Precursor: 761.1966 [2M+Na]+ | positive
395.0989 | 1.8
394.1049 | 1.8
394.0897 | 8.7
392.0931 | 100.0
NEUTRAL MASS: 369.1035
FORMULA: C20H19NO4S
FRAGMENTS: 392.0931 C20H19NNaO4S+
INSTRUMENT: Bruker timsTOF Pro 2
COLLISION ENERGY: 20 eV
CCS: 287.0
